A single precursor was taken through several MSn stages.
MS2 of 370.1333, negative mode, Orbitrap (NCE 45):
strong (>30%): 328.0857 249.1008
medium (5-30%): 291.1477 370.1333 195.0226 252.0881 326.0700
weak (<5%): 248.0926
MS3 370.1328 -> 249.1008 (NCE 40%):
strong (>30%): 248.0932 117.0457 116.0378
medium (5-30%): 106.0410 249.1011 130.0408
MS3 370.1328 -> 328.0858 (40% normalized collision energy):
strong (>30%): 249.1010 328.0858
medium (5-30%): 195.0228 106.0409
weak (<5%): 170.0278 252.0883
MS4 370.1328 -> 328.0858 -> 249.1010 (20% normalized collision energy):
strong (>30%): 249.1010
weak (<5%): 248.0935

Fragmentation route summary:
C18H20N5O2S- -(C4H9O2S)-> C14H11N5-
C18H20N5O2S- -(C3H6)-> C15H14N5O2S- -(CH3O2S)-> C14H11N5-
- Anyone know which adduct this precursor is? [M-H]-
- Top-ranked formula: C18H21N5O2S
- Deduced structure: Cc1ncc(-c2ccnc(Nc3ccc(S(C)(=O)=O)cc3)n2)n1C(C)C
